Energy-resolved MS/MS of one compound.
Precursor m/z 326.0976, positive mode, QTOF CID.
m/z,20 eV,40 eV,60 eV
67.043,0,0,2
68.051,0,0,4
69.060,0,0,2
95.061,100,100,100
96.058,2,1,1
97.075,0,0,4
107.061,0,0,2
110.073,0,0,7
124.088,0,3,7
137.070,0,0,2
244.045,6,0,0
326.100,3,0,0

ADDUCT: [M+H]+
FORMULA: C14H16FN3O3S
SMILES: CN(Cc1cnn(C)c1)C(=O)CS(=O)(=O)c1ccc(F)cc1
